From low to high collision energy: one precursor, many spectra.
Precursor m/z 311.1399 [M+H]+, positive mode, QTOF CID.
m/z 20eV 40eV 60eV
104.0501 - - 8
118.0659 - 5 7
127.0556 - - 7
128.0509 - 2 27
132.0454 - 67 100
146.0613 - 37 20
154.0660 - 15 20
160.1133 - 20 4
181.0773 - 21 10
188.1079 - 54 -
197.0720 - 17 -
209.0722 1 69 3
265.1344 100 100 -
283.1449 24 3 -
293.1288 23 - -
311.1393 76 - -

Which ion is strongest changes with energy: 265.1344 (C17H17N2O+) at the low end, 132.0454 (C8H6NO+) at the high end.
FRAGMENTS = 293.1288 C18H17N2O2+; 283.1449 C17H19N2O2+; 265.1344 C17H17N2O+; 209.0722 C13H9N2O+; 197.0720 C12H9N2O+; 188.1079 C12H14NO+; 181.0773 C12H9N2+; 160.1133 C11H14N+
FORMULA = C18H18N2O3
SMILES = O=C(O)c1cc(C(=O)N2CCCCCc3ccccc32)ccn1
